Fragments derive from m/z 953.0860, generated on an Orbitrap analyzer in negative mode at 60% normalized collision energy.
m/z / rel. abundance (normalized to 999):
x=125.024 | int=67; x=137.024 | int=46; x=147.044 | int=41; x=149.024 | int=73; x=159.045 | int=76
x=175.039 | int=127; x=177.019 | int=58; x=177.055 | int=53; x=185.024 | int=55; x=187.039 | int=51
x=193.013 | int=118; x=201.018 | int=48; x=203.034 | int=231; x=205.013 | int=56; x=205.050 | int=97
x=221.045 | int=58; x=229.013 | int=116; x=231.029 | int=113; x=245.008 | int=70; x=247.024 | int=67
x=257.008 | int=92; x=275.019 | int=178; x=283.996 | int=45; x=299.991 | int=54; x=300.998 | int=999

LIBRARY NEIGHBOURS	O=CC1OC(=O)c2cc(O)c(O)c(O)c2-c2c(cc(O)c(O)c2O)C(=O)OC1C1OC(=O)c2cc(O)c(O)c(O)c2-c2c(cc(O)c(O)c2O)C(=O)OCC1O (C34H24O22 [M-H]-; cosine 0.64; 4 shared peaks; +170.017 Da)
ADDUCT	[M-H]-
NEUTRAL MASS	954.0974
FORMULA	C41H30O27
PRECURSOR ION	C41H29O27-
NP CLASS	Shikimates and Phenylpropanoids > Phenolic acids (C6-C1) > Gallotannins
GROUPS	carboxylic acid, ester, lactone, phenol, alcohol, benzene ring
SMILES	O=C(O)CC1C(=O)OC2C3COC(=O)c4cc(O)c(O)c(O)c4-c4c(cc(O)c(O)c4O)C(=O)OC2C(OC(=O)c2cc(O)c(O)c4c2C1C(O)C(=O)O4)C(OC(=O)c1cc(O)c(O)c(O)c1)O3
NAME	Chebulagic acid
